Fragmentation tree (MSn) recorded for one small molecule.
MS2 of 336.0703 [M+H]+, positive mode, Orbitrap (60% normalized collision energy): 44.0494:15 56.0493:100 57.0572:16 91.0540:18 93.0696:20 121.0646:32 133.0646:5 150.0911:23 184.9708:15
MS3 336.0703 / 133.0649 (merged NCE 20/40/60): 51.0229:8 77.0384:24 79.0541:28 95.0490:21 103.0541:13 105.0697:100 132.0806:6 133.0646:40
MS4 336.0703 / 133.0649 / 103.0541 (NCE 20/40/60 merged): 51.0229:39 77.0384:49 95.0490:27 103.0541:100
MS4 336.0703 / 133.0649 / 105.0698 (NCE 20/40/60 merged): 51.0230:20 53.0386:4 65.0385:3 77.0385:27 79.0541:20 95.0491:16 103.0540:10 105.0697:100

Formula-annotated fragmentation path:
C15H19BrN3O+, minus C6H10BrN3 gives C9H9O+, minus CH2O gives C8H7+
C15H19BrN3O+, minus C6H10BrN3 gives C9H9O+, minus CO gives C8H9+
formula: C15H18BrN3O
smiles: Brc1cnn(CC2CN(CCOc3ccccc3)C2)c1
name: 4-bromo-1-{[1-(2-phenoxyethyl)azetidin-3-yl]methyl}-1H-pyrazole
